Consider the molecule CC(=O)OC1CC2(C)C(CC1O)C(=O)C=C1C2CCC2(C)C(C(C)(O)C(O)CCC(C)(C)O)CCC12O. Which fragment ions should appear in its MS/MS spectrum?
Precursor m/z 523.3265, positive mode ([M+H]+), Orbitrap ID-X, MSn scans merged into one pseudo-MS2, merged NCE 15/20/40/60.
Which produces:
69.0696|52 81.0695|46 93.0695|18 97.0645|19 107.0851|30 123.0800|30 145.1008|17 165.1272|25 173.0957|33 345.2061|39 353.2110|30 409.2737|39 413.2324|100 427.2845|58 469.2946|32 487.3052|74
